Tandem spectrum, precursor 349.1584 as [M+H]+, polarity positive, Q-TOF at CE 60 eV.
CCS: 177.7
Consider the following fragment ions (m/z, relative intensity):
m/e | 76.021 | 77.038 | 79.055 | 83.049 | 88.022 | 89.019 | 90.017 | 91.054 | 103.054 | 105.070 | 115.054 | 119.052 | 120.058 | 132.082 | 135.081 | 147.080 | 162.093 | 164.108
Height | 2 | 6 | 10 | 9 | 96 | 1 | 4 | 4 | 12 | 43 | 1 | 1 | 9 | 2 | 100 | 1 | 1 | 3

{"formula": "C18H24N2O3S", "smiles": "COc1ccc(CCNC(=O)C2CSCN2C(=O)C2CCC2)cc1"}
